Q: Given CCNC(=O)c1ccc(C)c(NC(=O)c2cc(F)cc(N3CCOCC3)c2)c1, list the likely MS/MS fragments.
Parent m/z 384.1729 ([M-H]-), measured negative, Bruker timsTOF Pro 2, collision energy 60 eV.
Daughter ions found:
m/e	Relative intensity
91.020	0.48
104.050	0.07
111.025	0.04
116.050	0.18
130.066	0.13
131.039	0.06
132.046	0.62
160.077	1.00
180.085	0.16
203.082	0.16
295.127	0.04
320.118	0.06
CCS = 204.1
